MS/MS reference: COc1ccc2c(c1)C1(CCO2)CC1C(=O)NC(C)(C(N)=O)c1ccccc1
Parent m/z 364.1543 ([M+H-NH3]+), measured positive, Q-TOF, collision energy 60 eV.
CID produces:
High (over 30%):
120.082 [C8H10N+], 161.060 [C10H9O2+], 174.068 [C11H10O2+], 129.070 [C10H9+], 128.063 [C10H8+]
Mid (5 to 30%):
173.060 [C11H9O2+], 159.045 [C10H7O2+], 91.054 [C7H7+], 124.052 [C7H8O2+], 145.065 [C10H9O+], 118.042 [C8H6O+], 148.052 [C9H8O2+], 115.055 [C9H7+], 184.053 [C12H8O2+], 146.072 [C10H10O+], 121.065 [C8H9O+]
CCS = 182.3
